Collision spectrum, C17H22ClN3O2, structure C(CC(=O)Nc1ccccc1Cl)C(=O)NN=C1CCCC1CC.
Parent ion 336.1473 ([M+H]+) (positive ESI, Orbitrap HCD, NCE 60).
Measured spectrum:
69.0697 <1.00> "C5H9+"
110.0962 <0.81> "C7H12N+"
100.0391 <0.70> "C4H6NO2+"
93.0697 <0.48> "C7H9+"
72.0442 <0.45> "C3H6NO+"
55.0541 <0.35> "C4H7+"
67.0540 <0.30> "C5H7+"
91.0540 <0.28> "C7H7+"
83.0853 <0.23> "C6H11+"
154.0053 <0.21> "C7H5ClNO+"
127.1228 <0.21> "C7H15N2+"
55.0177 <0.20> "C3H3O+"
